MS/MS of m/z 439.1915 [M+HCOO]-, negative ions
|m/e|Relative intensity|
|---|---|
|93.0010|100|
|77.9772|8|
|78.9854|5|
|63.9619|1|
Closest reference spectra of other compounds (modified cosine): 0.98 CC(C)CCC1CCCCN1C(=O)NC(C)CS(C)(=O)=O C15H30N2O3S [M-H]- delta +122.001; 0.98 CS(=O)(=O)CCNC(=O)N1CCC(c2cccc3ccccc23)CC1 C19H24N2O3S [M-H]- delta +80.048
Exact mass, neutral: 394.1926
Formula: C20H30N2O4S
Precursor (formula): C21H31N2O6S-
Can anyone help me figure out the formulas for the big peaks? 93.0010 C2H5O2S-; 78.9854 CH3O2S-; 77.9772 CH2O2S-
Moieties: sulfone, urea, benzene ring, morpholine
Putative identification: N-(2-methanesulfonyl-1-phenylethyl)-7,7-dimethyl-6-oxa-9-azaspiro[4.5]decane-9-carboxamide
Output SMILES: C1N(C(=O)NC(CS(C)(=O)=O)c2ccccc2)CC2(CCCC2)OC1(C)C
Instrument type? Bruker timsTOF Pro 2
CE: 40 eV
CCS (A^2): 202.8
